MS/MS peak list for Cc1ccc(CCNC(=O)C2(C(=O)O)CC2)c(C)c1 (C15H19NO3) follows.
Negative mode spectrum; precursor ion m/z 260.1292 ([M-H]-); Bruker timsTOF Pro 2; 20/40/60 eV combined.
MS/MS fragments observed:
strong (>30%): 84.0461 [C4H6NO-] 119.0865 [C9H11-] 216.1395 [C14H18NO-] 260.1296 [C15H18NO3-]
